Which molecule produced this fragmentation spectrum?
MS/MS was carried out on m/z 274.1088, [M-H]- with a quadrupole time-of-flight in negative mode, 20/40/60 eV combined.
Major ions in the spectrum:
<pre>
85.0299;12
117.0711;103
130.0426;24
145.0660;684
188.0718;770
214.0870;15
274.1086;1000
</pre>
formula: C15H17NO4
groups: carboxylic acid, amide, benzene ring
smiles: N(C(=O)C1=Cc2cc(C)ccc2OC1)C(C)CC(=O)O
